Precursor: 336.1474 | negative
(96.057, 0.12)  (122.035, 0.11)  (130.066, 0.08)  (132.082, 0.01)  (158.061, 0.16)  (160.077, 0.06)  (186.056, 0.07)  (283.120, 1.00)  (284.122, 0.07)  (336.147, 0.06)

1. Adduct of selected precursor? [M-H]-
2. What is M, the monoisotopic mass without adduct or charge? 337.1539
3. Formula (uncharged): C18H19N5O2
4. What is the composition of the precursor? C18H18N5O2-
5. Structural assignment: Cc1cc(NC(=O)C2CC(=O)N(C)c3ccccc32)nn1CCC#N
6. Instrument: Bruker timsTOF Pro 2
7. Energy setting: 20/40/60 eV combined
8. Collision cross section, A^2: 190.8
